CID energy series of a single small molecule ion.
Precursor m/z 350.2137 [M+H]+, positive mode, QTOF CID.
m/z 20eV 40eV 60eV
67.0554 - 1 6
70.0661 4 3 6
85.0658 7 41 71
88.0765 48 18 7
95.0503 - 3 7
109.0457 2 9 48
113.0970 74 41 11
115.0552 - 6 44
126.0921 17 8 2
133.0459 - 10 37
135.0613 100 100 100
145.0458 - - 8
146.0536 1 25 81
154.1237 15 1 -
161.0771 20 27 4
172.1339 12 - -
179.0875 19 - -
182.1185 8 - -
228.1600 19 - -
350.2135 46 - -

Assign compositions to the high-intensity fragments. 228.1600 C12H22NO3+, 179.0875 C11H12FO+, 172.1339 C9H18NO2+, 161.0771 C11H10F+, 154.1237 C9H16NO+, 146.0536 C10H7F+, 135.0613 C9H8F+, 133.0459 C9H6F+
State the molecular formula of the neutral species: C20H28FNO3
Write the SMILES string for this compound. CCOC1(C(=O)N(C)C2CCOC(c3ccc(F)cc3)C2)CCCC1
